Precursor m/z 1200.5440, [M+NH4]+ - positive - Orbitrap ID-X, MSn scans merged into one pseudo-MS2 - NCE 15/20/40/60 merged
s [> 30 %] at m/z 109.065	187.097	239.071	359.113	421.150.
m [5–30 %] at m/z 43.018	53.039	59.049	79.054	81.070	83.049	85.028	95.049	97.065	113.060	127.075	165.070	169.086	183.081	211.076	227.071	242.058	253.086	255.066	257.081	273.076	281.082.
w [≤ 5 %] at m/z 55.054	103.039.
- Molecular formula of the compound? C57H82O26
- Translate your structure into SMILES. COC(C(=O)C(O)C(C)O)C1Cc2cc3cc(OC4CC(OC5CC(O)C(OC)C(C)O5)C(OC(C)=O)C(C)O4)c(C)c(O)c3c(O)c2C(=O)C1OC1CC(OC2CC(OC3CC(C)(O)C(OC(C)=O)C(C)O3)C(O)C(C)O2)C(O)C(C)O1
- Compound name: chromomycin a3
